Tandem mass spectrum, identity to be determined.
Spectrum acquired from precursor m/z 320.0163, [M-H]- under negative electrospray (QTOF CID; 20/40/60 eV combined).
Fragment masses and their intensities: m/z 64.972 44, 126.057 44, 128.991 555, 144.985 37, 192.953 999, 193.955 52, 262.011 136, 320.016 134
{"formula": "C12H13ClFNO4S", "smiles": "O=C(O)CN(CC1CC1)S(=O)(=O)c1cc(F)ccc1Cl"}
